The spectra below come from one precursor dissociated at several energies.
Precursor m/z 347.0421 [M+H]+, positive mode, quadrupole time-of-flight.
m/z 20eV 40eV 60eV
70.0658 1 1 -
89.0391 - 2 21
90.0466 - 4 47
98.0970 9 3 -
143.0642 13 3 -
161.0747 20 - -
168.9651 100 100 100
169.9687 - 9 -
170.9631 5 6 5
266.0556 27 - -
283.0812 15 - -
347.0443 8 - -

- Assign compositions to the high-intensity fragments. 168.9651 C7H6Br+; 161.0747 C6H13N2OS+; 143.0642 C6H11N2S+; 90.0466 C7H6+; 89.0391 C7H5+
- Give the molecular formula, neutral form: C13H19BrN2O2S
- SMILES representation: CC1CC(N)CCN1S(=O)(=O)Cc1ccc(Br)cc1
